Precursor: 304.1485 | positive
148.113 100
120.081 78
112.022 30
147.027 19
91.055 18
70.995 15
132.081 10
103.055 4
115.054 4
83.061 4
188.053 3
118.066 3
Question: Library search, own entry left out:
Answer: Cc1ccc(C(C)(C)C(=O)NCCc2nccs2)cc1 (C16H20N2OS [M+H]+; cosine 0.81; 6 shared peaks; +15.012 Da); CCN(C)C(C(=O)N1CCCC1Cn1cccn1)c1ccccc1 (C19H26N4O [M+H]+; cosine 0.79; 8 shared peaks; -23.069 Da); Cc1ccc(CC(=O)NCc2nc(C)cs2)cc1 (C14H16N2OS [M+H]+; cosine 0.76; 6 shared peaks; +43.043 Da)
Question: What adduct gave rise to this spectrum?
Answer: [M+H]+
Question: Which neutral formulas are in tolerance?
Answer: C16H21N3OS (+2.3 ppm), C13H19F6N (-3.1 ppm), C14H23FNO3P (+4.2 ppm); 29 CHNOPSFCl formulas within 10 ppm
Question: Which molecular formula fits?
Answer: C16H21N3OS
Question: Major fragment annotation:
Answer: 148.113 C10H14N+; 132.081 C9H10N+; 120.081 C8H10N+; 115.054 C9H7+; 112.022 C5H6NS+; 103.055 C8H7+; 91.055 C7H7+; 83.061 C4H7N2+
Question: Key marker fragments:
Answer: 91.055 = benzyl/tropylium
Question: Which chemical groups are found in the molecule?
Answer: amide; tertiary amine; benzene ring; thiazole
Question: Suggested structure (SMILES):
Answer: CCN(C)C(C(=O)NCc1csc(C)n1)c1ccccc1
Question: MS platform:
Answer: Bruker timsTOF Pro 2
Question: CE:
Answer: 60 eV
Question: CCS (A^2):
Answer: 172.6
